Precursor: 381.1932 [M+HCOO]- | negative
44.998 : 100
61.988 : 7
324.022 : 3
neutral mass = 336.1950
candidate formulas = C20H24N4O (0.0 ppm), C17H33FOS2 (-2.0 ppm), C15H24F4N4 (+3.8 ppm), C18H29N2O2P (-5.0 ppm); 14 CHNOPSFCl formulas within 5 ppm
formula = C20H24N4O
rdbe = 11
smiles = Cc1ccccc1-c1ccc(N2CCC(C(=O)NC3CC3)CC2)nn1
instrument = Orbitrap ID-X
collision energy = NCE 15%
